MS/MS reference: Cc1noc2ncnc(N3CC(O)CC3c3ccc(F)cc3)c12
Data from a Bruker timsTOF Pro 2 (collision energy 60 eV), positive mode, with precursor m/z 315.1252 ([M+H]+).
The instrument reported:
m/z (Th)	I(rel)
107.0247	41
109.0441	32
115.0545	19
127.0547	38
133.0457	40
145.0459	24
146.0530	100
149.0453	20
184.0561	22
185.0645	33
210.0605	23
211.0667	18
